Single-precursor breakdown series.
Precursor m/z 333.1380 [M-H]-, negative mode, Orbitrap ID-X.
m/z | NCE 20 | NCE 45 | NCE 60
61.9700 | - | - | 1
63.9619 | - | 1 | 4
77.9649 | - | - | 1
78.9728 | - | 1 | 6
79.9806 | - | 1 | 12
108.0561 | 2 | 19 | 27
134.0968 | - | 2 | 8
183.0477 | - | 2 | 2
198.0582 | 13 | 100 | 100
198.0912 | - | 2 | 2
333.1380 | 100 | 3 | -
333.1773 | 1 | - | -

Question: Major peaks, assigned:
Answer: 108.0561 C5H6N3-, 79.9806 H2NO2S-
Question: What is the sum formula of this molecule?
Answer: C16H22N4O2S
Question: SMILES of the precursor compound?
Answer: Cc1ccc(NCCNS(=O)(=O)c2cc(C)c(C)cc2C)nn1
